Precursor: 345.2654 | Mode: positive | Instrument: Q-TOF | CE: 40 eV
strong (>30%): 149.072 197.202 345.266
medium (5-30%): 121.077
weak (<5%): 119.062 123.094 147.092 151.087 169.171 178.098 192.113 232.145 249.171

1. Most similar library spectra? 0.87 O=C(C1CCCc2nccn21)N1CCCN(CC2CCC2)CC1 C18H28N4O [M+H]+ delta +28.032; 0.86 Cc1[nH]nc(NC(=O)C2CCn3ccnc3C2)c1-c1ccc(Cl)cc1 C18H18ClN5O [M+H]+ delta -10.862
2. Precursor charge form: [M+H]+
3. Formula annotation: C20H32N4O
4. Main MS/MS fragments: 197.202 C12H25N2+; 192.113 C10H14N3O+; 149.072 C8H9N2O+; 121.077 C7H9N2+
5. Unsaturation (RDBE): 7
6. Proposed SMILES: O=C(C1CCCc2nccn21)N1CCCN(CC2CCCCC2)CC1
